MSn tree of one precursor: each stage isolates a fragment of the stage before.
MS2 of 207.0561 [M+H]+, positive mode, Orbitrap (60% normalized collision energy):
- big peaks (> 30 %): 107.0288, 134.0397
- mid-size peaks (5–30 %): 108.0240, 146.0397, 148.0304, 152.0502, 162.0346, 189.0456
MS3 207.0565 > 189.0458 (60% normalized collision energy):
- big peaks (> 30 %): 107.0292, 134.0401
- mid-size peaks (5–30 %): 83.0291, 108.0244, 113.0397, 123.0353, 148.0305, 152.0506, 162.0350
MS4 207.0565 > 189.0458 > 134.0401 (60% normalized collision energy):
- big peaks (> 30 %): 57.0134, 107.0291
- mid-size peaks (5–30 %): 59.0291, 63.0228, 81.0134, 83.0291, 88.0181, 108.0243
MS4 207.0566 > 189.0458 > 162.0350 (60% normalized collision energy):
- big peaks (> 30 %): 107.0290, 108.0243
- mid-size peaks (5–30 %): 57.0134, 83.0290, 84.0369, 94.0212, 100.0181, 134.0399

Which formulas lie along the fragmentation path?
C10H8FN2O2+ -(H2O)-> C10H6FN2O+ -(C2HNO)-> C8H5FN+
C10H8FN2O2+ -(H2O)-> C10H6FN2O+ -(CHN)-> C9H5FNO+
Based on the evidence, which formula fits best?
C10H7FN2O2
Inferred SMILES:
O=C(O)c1cc(F)ccc1-n1cccn1
Compound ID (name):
5-FLUORO-2-(1H-PYRAZOL-1-YL)BENZOIC ACID
